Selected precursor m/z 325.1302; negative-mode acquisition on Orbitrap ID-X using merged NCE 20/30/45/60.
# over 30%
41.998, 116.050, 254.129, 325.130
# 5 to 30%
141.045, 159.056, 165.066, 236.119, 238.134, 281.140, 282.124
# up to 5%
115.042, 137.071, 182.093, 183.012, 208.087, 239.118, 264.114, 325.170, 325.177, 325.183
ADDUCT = [M-H]-
NEUTRAL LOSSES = CHNO (isocyanic acid) to 282.124
FORMULA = C17H18N4O3
SMILES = O=C(NC1CCCCC12NC(=O)NC2=O)c1cc2ccccc2[nH]1
